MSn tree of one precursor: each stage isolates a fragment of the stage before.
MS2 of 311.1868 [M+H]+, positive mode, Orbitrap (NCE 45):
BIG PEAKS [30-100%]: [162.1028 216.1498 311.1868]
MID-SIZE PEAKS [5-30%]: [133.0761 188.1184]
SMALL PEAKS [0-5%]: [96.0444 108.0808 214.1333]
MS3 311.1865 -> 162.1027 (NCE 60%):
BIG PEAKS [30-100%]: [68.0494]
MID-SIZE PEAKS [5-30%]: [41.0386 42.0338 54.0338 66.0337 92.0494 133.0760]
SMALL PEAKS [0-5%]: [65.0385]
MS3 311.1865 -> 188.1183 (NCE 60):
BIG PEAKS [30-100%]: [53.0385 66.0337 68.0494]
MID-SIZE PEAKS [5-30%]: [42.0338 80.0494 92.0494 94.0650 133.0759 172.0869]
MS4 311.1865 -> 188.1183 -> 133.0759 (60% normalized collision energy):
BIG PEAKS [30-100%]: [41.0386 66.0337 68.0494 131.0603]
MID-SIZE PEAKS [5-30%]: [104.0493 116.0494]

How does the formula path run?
C18H23N4O+ -(C9H11NO)-> C9H12N3+
C18H23N4O+ -(C7H9NO)-> C11H14N3+ -(C3H5N)-> C8H9N2+
FORMULA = C18H22N4O
SMILES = Cc1cc(N2CCC(COc3ccccn3)C2)nc(C2CC2)n1
